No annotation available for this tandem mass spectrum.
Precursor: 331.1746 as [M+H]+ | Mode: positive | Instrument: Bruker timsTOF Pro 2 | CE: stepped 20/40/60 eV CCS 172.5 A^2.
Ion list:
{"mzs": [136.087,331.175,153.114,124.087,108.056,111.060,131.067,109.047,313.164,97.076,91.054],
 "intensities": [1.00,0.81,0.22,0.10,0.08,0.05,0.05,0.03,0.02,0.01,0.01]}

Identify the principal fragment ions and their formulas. 153.114 C7H13N4+, 136.087 C7H10N3+, 124.087 C6H10N3+. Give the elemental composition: C15H21F3N4O. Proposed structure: c12nnc(CCNC(=O)C3CCCCC3C(F)(F)F)n1CCC2.
